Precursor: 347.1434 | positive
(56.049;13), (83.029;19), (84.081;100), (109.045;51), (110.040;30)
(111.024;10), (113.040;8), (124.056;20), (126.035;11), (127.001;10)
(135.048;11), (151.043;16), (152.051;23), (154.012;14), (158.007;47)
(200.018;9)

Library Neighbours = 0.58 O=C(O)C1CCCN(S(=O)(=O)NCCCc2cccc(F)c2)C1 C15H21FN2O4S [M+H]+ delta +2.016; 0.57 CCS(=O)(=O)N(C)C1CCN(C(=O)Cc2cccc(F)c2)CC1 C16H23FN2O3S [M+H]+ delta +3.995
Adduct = [M+H]+
Neutral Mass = 346.1363
Formula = C15H23FN2O4S
Fragments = 158.007 C6H5FNOS+; 152.051 C8H7FNO+; 110.040 C6H5FN+; 109.045 C7H6F+; 84.081 C5H10N+
Smiles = CCOC1CCCN(S(=O)(=O)c2cc(F)ccc2NCCO)C1
Instrument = Orbitrap ID-X
Collision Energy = NCE 60%
